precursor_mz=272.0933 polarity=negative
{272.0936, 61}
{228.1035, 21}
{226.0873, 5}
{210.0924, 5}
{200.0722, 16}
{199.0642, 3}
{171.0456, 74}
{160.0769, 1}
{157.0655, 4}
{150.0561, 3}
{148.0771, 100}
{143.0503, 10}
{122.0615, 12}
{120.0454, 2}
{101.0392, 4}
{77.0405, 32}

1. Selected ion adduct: [M-H]-
2. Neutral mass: 273.1001
3. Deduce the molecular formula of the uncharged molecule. C15H15NO4
4. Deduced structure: CCN(Cc1ccoc1)C(=O)c1cccc(C(=O)O)c1
5. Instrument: Bruker timsTOF Pro 2
6. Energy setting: stepped 20/40/60 eV
7. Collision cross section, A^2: 166.7
